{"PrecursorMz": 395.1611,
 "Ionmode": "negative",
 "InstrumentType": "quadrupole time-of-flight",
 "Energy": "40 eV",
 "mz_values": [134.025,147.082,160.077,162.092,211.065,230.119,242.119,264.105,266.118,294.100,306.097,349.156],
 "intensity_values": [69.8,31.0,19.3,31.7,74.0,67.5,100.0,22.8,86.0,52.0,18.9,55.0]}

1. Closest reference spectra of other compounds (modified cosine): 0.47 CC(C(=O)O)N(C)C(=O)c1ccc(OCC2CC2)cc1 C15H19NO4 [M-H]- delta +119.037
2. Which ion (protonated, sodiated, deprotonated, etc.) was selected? [M+HCOO]-
3. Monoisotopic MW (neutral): 350.1630
4. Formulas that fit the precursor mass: C21H22N2O3 (-0.4 ppm), C11H20F2N8O3 (+0.7 ppm), C15H28Cl2N4O (-3.2 ppm), C20H27ClO3 (-5.6 ppm), C11H23ClF4N6 (+5.7 ppm); 55 CHNOPSFCl formulas within 10 ppm
5. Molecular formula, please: C21H22N2O3
6. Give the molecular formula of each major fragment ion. 349.156 C21H21N2O3-; 294.100 C17H14N2O3-; 266.118 C17H16NO2-; 242.119 C15H16NO2-; 230.119 C14H16NO2-; 211.065 C13H9NO2-; 162.092 C10H12NO-; 134.025 C7H4NO2-
7. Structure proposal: CC1(C)CN(C(=O)c2cccc(C(=O)NC3CC3)c2)c2ccccc2O1
